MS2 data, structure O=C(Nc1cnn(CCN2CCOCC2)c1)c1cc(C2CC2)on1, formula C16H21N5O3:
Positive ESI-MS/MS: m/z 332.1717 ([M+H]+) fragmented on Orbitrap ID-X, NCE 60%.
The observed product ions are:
big peaks (30-100%): [114.091,70.065]
mid-size peaks (5-30%): [84.080,42.034,86.096]
small peaks (0-5%): [45.033,68.049,58.065]
